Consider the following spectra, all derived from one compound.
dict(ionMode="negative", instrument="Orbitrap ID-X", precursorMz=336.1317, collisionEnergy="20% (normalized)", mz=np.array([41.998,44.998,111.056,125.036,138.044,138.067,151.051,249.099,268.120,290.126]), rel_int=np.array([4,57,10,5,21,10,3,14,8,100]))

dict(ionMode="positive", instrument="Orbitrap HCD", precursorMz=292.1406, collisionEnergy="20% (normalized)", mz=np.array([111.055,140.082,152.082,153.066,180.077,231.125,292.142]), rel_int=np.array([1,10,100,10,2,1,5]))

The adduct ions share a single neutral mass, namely 291.1335 from 336.1317 as [M+HCOO]-; 291.1333 from 292.1406 as [M+H]+.
{"formula": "C13H17N5O3", "fragments": "from the [M+H]+ precursor, 153.066 C7H9N2O2+, 152.082 C7H10N3O+, 140.082 C6H10N3O+", "smiles": "C(C(=O)Nc1c(C)noc1C)n1nc2n(c1=O)CCCC2"}
